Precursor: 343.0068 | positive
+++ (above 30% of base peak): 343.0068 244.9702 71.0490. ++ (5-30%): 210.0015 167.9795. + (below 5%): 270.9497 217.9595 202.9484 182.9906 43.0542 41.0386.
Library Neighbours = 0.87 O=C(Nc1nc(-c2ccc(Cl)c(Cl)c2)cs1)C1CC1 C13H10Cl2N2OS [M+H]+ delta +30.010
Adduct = [M+H]+
Candidate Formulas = C14H12Cl2N2O2S (-0.4 ppm), C13H3F5N4S (-1.0 ppm), C10H4F2N6O4S (+3.6 ppm); 71 CHNOPSFCl formulas within 5 ppm
Formula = C14H12Cl2N2O2S
Groups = amide, benzene ring, thiazole, aryl chloride
Smiles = O=C(Nc1nc(-c2ccc(Cl)cc2Cl)cs1)C1CCCO1
Name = N-[4-(2,4-dichlorophenyl)-1,3-thiazol-2-yl]tetrahydro-2-furancarboxamide
Instrument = Orbitrap ID-X
Collision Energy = NCE 20/30/60 merged
